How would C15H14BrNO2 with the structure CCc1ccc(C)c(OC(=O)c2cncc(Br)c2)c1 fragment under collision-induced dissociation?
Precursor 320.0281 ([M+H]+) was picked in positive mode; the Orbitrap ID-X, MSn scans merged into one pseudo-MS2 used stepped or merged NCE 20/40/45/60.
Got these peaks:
m/z 50.015|7%; 76.018|41% <C5H2N+>; 77.026|5% <C5H3N+>; 78.034|26% <C5H4N+>; 95.036|12% <C5H5NO+>; 112.039|5%; 121.065|5% <C8H9O+>; 128.933|7%; 155.944|50% <C5H3BrN+>; 156.952|36% <C5H4BrN+>; 173.955|28% <C5H5BrNO+>; 183.939|38% <C6H3BrNO+>; 188.942|12%; 276.039|4% <C14H15BrN+>; 320.028|100% <C15H15BrNO2+>
